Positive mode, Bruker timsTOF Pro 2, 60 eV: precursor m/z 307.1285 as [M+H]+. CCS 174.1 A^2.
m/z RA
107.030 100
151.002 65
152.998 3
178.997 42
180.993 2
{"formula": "C16H19FN2OS", "smiles": "NCCC1CCN(C(=O)c2cc3ccc(F)cc3s2)CC1", "name": "2-[1-(6-fluoro-1-benzothiophene-2-carbonyl)piperidin-4-yl]ethan-1-amine"}
